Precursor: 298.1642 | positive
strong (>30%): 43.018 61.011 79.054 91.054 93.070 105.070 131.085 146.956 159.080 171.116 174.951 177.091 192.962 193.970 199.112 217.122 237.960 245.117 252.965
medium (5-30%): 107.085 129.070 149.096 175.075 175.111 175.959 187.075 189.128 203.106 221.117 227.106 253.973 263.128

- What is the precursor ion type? [M+NH4]+
- Predicted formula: C15H20O5
- Identify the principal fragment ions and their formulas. 217.122 C14H17O2+, 199.112 C14H15O+, 177.091 C11H13O2+, 159.080 C11H11O+, 131.085 C10H11+, 105.070 C8H9+, 93.070 C7H9+, 43.018 C2H3O+
- Likely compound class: Prenol lipids
- What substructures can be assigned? lactone
- SMILES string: C1CC2C(=C)C(=O)OC3OC4(C)CCC(C1C)C32OO4
- Compound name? Artemisitene
- Which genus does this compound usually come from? Artemisia
- Instrument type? Orbitrap ID-X, MSn scans merged into one pseudo-MS2
- Energy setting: merged NCE 15/20/40/60
